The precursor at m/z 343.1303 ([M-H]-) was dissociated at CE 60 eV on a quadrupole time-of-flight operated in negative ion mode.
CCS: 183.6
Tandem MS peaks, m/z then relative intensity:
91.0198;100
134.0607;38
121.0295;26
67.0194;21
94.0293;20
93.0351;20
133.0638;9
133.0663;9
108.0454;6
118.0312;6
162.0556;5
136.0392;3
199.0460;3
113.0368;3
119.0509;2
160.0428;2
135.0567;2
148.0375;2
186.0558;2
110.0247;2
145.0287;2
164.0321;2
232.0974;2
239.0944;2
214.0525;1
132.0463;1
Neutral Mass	344.1372
Precursor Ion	C18H19N2O5-
Fragments	134.0607 C8H8NO-; 121.0295 C7H5O2-; 91.0198 C6H3O-
Formula	C18H20N2O5
Rdbe	10
Groups	amide; benzene ring; furan
Smiles	CC(NC(=O)c1ccoc1)C(=O)NC(C)(C)c1ccc2c(c1)OCO2
Name	N-[2-(1,3-dioxaindan-5-yl)propan-2-yl]-2-[(furan-3-yl)formamido]propanamide
